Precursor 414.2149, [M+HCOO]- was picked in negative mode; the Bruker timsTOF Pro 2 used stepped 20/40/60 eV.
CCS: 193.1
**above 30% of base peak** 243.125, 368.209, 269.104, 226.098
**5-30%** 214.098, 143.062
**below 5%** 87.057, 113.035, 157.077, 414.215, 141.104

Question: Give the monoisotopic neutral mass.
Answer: 369.2165
Question: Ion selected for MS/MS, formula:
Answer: C21H28N5O4-
Question: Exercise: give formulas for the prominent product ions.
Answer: 368.209 C20H26N5O2-; 269.104 C14H13N4O2-; 243.125 C13H15N4O-; 226.098 C13H12N3O-; 214.098 C12H12N3O-; 143.062 C9H7N2-
Question: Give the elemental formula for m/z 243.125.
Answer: C13H15N4O-
Question: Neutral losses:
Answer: CH2O2 (formic acid from the adduct) to 368.209
Question: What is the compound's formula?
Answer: C20H27N5O2
Question: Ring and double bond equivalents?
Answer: 10
Question: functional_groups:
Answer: amide, urea, benzene ring, pyrazole
Question: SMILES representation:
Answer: O=C(CCNC(=O)NC1CCCCC1)NCc1ccc(-c2ccn[nH]2)cc1
